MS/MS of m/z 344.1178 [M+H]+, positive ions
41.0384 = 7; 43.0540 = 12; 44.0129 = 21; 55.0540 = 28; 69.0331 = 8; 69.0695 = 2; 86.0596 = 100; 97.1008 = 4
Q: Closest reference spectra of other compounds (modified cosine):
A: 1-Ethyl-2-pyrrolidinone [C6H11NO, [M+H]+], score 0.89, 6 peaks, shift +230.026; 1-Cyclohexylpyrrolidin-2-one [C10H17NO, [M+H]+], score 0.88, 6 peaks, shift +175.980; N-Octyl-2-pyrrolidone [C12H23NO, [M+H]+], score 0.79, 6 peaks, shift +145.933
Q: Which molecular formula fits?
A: C17H23Cl2NO2
Q: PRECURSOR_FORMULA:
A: C17H24Cl2NO2+
Q: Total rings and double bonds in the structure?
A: 6
Q: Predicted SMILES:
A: O=C(CCCOc1ccc(Cl)cc1Cl)NC1CCCCCC1
Q: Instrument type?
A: Orbitrap ID-X
Q: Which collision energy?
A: 60% (normalized)
